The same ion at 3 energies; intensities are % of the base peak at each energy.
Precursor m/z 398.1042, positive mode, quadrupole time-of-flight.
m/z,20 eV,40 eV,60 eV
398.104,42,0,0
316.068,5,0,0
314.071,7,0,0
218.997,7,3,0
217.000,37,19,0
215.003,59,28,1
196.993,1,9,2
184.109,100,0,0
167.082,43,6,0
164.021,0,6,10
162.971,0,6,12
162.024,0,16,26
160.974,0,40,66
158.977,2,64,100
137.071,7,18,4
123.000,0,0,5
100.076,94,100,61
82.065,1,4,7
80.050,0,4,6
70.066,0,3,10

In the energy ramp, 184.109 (C8H14N3O2+) starts as the base peak and 158.977 (C7H5Cl2+) ends as it.
Precursor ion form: [M+H]+. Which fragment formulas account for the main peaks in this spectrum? 215.003 C10H9Cl2O+; 184.109 C8H14N3O2+; 167.082 C8H11N2O2+; 162.024 C10H7Cl+; 158.977 C7H5Cl2+; 137.071 C7H9N2O+; 100.076 C5H10NO+; 70.066 C4H8N+. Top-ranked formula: C18H21Cl2N3O3. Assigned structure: Cc1noc(C2(NC(=O)CCCc3ccc(Cl)c(Cl)c3)CCOCC2)n1.
